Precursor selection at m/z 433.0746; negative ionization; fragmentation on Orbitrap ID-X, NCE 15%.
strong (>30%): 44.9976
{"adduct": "[M+HCOO]-", "formula": "C18H17ClN4O2S", "precursor_ion": "C19H18ClN4O4S-", "smiles": "N#Cc1ccc(N2CC3CCN(S(=O)(=O)c4ccccc4Cl)C3C2)nc1"}
